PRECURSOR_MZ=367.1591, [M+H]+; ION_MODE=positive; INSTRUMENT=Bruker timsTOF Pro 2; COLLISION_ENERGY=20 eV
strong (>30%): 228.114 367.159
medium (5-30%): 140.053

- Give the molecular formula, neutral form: C20H22N4OS
- Peak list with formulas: 228.114 C13H14N3O+; 140.053 C7H10NS+
- Propose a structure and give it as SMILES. Cc1ccc(C)c(-n2ncc(NC(=O)N3CCc4sccc4C3)c2C)c1
